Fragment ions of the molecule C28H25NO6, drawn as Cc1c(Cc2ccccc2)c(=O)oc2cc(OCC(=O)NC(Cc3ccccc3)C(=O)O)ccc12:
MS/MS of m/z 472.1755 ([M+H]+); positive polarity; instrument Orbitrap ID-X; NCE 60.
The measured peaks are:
[91.0541]=257 C7H7+
[103.0540]=75 C8H7+
[105.0697]=418 C8H9+
[115.0541]=101 C9H7+
[117.0572]=167 C8H7N+
[120.0806]=295 C8H10N+
[130.0650]=184 C9H8N+
[132.0806]=999 C9H10N+
[178.0777]=113
[189.0544]=447 C11H9O3+
[193.1010]=69 C15H13+
[221.0958]=126 C16H13O+
